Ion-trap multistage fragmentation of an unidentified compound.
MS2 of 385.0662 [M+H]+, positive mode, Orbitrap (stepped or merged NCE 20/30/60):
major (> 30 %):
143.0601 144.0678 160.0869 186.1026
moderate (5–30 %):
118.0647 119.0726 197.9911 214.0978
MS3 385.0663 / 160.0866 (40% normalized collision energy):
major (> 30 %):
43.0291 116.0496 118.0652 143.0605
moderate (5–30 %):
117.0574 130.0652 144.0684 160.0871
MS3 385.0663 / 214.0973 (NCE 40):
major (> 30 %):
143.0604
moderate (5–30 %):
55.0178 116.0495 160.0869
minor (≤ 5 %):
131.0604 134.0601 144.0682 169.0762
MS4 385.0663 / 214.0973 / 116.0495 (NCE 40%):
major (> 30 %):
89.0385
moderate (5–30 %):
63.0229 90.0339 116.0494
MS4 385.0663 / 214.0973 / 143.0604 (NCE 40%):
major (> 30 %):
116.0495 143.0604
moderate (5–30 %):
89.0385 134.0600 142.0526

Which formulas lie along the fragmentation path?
C18H18BrN4O+, minus C9H8BrNO gives C9H10N3+
C18H18BrN4O+, minus C6H6BrN gives C12H12N3O+, minus C4H6N2O gives C8H6N+
C18H18BrN4O+, minus C6H6BrN gives C12H12N3O+, minus C3H5NO gives C9H7N2+
formula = C18H17BrN4O
smiles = CC(Nc1ccc(Br)cc1)C(=O)NN=Cc1c[nH]c2ccccc12
